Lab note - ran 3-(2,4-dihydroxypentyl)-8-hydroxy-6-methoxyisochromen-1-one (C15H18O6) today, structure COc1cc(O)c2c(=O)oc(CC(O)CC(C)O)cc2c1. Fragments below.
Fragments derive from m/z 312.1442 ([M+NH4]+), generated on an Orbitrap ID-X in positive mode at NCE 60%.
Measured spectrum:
s, above 30% of base peak:
60.0806; 135.0441 [C8H7O2+]; 149.0598 [C9H9O2+]; 177.0550 [C10H9O3+]; 191.0343 [C10H7O4+]
m, 5-30%:
57.0697 [C4H9+]; 133.0649 [C9H9O+]; 153.0697; 161.0599 [C10H9O2+]; 174.0679 [C11H10O2+]; 175.0758 [C11H11O2+]; 189.0550 [C11H9O3+]; 190.0628 [C11H10O3+]; 198.0678 [C13H10O2+]; 203.1072 [C13H15O2+]; 207.0657 [C11H11O4+]
